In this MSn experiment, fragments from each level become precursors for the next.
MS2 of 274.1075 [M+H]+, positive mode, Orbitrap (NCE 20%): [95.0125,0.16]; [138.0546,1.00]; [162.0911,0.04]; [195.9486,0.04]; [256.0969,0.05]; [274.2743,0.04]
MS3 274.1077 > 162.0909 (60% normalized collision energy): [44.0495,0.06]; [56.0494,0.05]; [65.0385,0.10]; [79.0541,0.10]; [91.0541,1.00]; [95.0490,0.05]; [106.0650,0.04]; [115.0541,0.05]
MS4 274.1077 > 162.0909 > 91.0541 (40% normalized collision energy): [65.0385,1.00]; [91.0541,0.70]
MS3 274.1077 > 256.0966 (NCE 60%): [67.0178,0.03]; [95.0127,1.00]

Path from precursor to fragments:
C15H16NO4+ -(C5H4O3)-> C10H12NO+ -(C3H5NO)-> C7H7+
C15H16NO4+ -(H2O)-> C15H14NO3+
Deduce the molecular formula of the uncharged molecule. C15H15NO4
SMILES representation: O=C(c1ccoc1)N1CCOc2ccccc2C1CO
